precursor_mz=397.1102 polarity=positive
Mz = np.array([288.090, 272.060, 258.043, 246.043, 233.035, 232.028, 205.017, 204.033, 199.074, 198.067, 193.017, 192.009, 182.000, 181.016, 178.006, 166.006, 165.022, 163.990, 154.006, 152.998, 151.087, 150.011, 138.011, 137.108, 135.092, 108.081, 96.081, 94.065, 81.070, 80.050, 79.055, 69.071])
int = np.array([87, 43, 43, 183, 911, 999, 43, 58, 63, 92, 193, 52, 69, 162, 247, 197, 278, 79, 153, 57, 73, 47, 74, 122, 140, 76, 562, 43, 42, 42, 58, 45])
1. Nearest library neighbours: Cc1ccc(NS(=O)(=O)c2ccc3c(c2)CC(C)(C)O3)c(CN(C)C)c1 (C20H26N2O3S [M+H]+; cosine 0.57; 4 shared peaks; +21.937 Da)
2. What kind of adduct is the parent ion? [M+H]+
3. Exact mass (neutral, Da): 396.1023
4. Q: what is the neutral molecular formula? C17H21ClN4O3S
5. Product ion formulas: 178.006 C9H5ClNO+, 166.006 C8H5ClNO+, 165.022 C8H6ClN2+
6. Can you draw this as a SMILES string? CC1CCCc2nc(S(=O)(=O)Nc3cc(Cl)ccc3C(=O)N(C)C)cn21
7. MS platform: Bruker timsTOF Pro 2
8. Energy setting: 60 eV
9. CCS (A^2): 189.7
